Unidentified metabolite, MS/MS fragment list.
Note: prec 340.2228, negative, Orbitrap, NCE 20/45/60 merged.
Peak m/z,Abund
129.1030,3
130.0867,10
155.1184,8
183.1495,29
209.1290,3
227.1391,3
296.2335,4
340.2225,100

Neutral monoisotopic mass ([M-H]-): 340.2228 + 1.0073 = 341.2301 Da
We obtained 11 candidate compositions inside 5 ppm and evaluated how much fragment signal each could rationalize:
C10H28FN9O3 +0.5 ppm, 94%
C11H32N7O3P -1.0 ppm, 89%
C17H31N3O4 -4.0 ppm, 100%
C17H31N3O4 explains the most fragment signal, so it is taken as the formula (-4.0 ppm, 4 rings plus double bonds).
Breaking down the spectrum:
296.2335 C16H30N3O2-, loss of carbon dioxide (CO2)
227.1391 C11H19N2O3-, loss of C6H11NO
183.1495 C10H19N2O-, loss of C7H11NO3
155.1184 C8H15N2O-, loss of C9H15NO3
130.0867 C6H12NO2-, loss of C11H18N2O2
Structural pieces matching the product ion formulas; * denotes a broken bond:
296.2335 *C(NC(=O)C1CCCN1C(=O)C(N)C(C)CC)C(C)CC
227.1391 *N1CCCC1C(=O)NC(C(=O)O)C(C)CC
183.1495 *C1CCCN1C(=O)C(N)C(C)CC
130.0867 *NC(C(=O)O)C(C)CC
Natural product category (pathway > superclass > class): Amino acids and Peptides / Small peptides
Known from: Bacillus cereus
Identity: diprotin A, C17H31N3O4, structure CCC(C)C(N)C(=O)N1CCCC1C(=O)NC(C(=O)O)C(C)CC.
